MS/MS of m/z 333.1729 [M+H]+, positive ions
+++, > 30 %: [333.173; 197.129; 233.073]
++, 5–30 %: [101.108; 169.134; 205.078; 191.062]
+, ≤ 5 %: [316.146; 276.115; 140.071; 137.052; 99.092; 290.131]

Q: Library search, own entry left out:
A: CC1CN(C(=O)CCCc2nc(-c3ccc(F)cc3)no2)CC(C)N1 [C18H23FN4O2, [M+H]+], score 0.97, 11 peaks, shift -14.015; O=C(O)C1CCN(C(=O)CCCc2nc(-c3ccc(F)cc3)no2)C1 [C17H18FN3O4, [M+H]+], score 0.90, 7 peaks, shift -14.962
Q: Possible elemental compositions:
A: C17H21FN4O2 (+2.3 ppm), C16H25FO6 (+6.3 ppm), C12H19F3N8 (-8.6 ppm), C15H29N2O2PS (-9.4 ppm), C16H29ClN2OS (-9.9 ppm); 42 CHNOPSFCl formulas within 10 ppm
Q: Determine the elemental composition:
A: C17H21FN4O2
Q: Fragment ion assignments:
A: 316.146 C17H19FN3O2+; 276.115 C14H15FN3O2+; 233.073 C12H10FN2O2+; 205.078 C11H10FN2O+; 191.062 C10H8FN2O+; 169.134 C9H17N2O+; 101.108 C5H13N2+
Q: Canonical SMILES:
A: CC1CN(C(=O)CCCc2nc(-c3ccc(F)cc3)no2)CCN1
Q: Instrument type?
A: Bruker timsTOF Pro 2
Q: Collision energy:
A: 20 eV
Q: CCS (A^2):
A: 177.8
